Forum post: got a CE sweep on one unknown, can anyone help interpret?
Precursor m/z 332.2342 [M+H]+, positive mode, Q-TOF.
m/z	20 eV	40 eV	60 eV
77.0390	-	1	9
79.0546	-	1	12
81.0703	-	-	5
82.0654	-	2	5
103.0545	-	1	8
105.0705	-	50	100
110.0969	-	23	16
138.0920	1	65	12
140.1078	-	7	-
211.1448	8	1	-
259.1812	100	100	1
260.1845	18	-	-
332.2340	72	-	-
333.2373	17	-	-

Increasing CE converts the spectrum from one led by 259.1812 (C16H23N2O+) to one led by 105.0705 (C8H9+).
Fragmentation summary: 259.1812 C16H23N2O+; 138.0920 C8H12NO+; 110.0969 C7H12N+; 105.0705 C8H9+; 79.0546 C6H7+. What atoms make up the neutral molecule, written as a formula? C19H29N3O2. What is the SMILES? O=C(C(C)N1CCC(C(=O)NCc2ccc(C)cc2)CC1)N(C)C. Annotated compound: 1-[1-(dimethylcarbamoyl)ethyl]-N-[(4-methylphenyl)methyl]piperidine-4-carboxamide.
